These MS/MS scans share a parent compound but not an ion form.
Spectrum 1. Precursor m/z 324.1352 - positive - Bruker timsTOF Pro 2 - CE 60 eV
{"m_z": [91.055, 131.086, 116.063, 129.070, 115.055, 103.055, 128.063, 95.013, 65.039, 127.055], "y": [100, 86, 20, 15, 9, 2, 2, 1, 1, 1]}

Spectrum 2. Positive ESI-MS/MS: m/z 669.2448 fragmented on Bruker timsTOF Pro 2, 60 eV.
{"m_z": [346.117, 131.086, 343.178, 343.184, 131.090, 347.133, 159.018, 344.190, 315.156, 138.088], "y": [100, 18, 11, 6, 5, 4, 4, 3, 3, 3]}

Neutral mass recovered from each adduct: 323.1279 from 324.1352 as [M+H]+, 323.1278 from 669.2448 as [2M+Na]+.
What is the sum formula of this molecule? C18H17N3O3
Identify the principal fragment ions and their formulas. from the [2M+Na]+ precursor, 346.117 C18H17N3NaO3+, 131.086 C10H11+
What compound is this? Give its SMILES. O=C(NCc1noc(-c2ccco2)n1)C1CCCc2ccccc21
